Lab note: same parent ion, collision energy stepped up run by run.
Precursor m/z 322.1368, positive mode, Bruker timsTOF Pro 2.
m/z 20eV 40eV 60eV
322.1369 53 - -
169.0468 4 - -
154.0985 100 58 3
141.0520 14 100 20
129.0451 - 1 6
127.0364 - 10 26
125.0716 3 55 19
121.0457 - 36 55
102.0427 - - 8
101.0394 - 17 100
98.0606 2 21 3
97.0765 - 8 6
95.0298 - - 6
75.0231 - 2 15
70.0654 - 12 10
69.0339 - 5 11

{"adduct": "[M+H]+", "fragments": "141.0520 C8H7F2+; 127.0364 C7H5F2+; 98.0606 C5H8NO+; 75.0231 C6H3+; 70.0654 C4H8N+; 69.0339 C4H5O+", "formula": "C16H17F2N3O2", "smiles": "Cc1noc(C2CCN(C(=O)CCc3cc(F)ccc3F)C2)n1"}
